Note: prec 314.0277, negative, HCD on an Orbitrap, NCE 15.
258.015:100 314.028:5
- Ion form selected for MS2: [M-H]-
- MONOISOTOPIC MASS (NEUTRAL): 315.0345
- Formulas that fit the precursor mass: C9H13ClF2N3O3P (-0.4 ppm), C14H10ClN5S (+1.4 ppm), C8H14FN3O5S2 (-2.9 ppm); 34 CHNOPSFCl formulas within 5 ppm
- Identify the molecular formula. C14H10ClN5S
- RDBE: 12
- In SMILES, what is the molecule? Clc1ccc(C2C=C(c3cccs3)Nc3nnnn32)cc1
- Compound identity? 7-(4-chlorophenyl)-5-(2-thienyl)-4,7-dihydrotetraazolo[1,5-a]pyrimidine
